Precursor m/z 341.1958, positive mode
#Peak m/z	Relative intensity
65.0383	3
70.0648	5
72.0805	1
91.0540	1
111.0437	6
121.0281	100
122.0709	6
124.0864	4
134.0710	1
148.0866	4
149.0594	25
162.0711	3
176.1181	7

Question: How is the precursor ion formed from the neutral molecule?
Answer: [M+H]+
Question: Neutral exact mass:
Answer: 340.1899
Question: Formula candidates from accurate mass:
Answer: C18H28O6 (-0.2 ppm), C19H32OS2 (-2.7 ppm), C15H20N10 (+3.8 ppm), C19H24N4O2 (-4.1 ppm), C11H25FN6O5 (+4.3 ppm); 21 CHNOPSFCl formulas within 5 ppm
Question: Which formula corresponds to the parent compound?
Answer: C19H24N4O2
Question: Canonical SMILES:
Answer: CCOc1ccc(C(=O)NC2CCCN(c3ccc(C)nn3)C2)cc1
Question: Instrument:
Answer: Orbitrap ID-X
Question: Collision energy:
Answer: 60% (normalized)
